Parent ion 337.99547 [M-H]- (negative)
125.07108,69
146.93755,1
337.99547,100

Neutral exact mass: 339.0041
Molecular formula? C13H14BrN3OS
DBE: 8
Which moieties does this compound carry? amide; benzene ring; aryl bromide
SMILES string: CC(C)CC(=O)Nc1nc(-c2ccc(Br)cc2)ns1
Exam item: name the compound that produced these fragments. N-[3-(4-bromophenyl)-1,2,4-thiadiazol-5-yl]-3-methylbutanamide
Which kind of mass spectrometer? Orbitrap ID-X
Collision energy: 20% (normalized)
